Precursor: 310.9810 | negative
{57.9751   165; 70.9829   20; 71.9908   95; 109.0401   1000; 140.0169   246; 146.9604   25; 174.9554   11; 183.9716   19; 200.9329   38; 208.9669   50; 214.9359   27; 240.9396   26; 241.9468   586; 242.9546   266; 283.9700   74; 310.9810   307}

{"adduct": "[M-H]-", "candidate_formulas": "C14H7F3OS2 (-2.5 ppm), C13H10Cl2N2OS (-2.6 ppm), C14H11Cl2O2P (+2.9 ppm), C7H4F3N4O5P (+3.6 ppm); 42 CHNOPSFCl formulas within 5 ppm", "formula": "C13H10Cl2N2OS", "precursor_ion": "C13H9Cl2N2OS-", "name": "N-[4-(3,4-dichlorophenyl)-1,3-thiazol-2-yl]cyclopropanecarboxamide", "smiles": "O=C(Nc1nc(-c2ccc(Cl)c(Cl)c2)cs1)C1CC1", "instrument": "Orbitrap ID-X", "collision_energy": "45% (normalized)"}
